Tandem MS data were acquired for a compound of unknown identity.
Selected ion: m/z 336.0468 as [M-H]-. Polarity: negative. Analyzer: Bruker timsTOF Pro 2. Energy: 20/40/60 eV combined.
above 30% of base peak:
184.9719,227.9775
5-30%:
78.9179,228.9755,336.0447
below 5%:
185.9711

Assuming [M-H]-, what neutral mass results? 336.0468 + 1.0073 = 337.0541 Da.
Elemental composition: C13H16BrN5O, +0.8 ppm, RDBE 8.
Main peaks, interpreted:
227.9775 C7H7BrN3O-, loss of C6H8N2
184.9719 C6H6BrN2-, loss of C7H9N3O
78.9179 Br-, loss of C13H15N5O; bromide
The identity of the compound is Cc1nc(CNC(=O)c2[nH]nc(C3CC3)c2Br)[nH]c1C, formula C13H16BrN5O.
